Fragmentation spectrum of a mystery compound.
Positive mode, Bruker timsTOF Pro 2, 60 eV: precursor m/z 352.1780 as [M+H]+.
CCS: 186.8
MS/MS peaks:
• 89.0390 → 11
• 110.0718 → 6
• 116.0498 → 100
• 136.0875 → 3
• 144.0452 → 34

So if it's [M+H]+, the molecule itself is 352.1780 - 1.0073 = 351.1707 Da.
Formula: C19H21N5O2, +3.4 ppm, RDBE 12 (one of 37 candidates at 10 ppm).
Given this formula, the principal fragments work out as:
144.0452 C9H6NO+, loss of C10H16N4O
116.0498 C8H6N+, loss of C11H16N4O2
110.0718 C5H8N3+, loss of C14H14N2O2
Observed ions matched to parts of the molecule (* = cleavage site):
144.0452 *C(=O)c1cccc2cc[nH]c12
116.0498 *c1cccc2cc[nH]c12
110.0718 *c1nc(C2CC2)n[nH]1
Answer: C19H21N5O2, COC1CC(c2nc(C3CC3)n[nH]2)N(C(=O)c2cccc3cc[nH]c23)C1
